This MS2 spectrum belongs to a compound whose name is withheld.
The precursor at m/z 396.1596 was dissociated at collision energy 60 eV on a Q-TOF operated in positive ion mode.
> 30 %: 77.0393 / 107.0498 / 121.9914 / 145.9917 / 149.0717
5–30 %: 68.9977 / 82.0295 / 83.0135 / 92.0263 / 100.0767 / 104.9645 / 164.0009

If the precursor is [M+H]+, then M = 396.1596 - 1.0073 = 395.1523 Da.
Taking C18H25N3O5S from the 115 candidates at 10 ppm (+2.1 ppm error, RDBE 8).
Here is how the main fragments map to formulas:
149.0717 C8H9N2O+, loss of C10H17NO4S
145.9917 C4H4NO3S+, loss of C14H22N2O2
107.0498 C7H7O+, loss of C11H19N3O4S
100.0767 C5H10NO+, loss of C13H16N2O4S
77.0393 C6H5+, loss of C12H21N3O5S; phenyl
Product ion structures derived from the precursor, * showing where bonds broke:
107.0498 *c1cccc(OC)c1
77.0393 *c1cccc(*)c1
Match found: C18H25N3O5S / COc1cccc(-c2noc(CS(=O)(=O)CC(=O)N(C(C)C)C(C)C)n2)c1
